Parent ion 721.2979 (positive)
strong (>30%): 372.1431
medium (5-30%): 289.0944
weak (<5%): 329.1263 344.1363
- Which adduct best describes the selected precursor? [2M+Na]+
- Which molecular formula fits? C19H19N5O2
- What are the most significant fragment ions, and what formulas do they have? 372.1431 C19H19N5NaO2+
- Predicted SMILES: Cc1ccc(OCC(=O)Nc2ccccc2-c2nnnn2C2CC2)cc1
- Instrument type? Bruker timsTOF Pro 2
- CE: 20/40/60 eV combined
- Collision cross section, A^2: 266.9
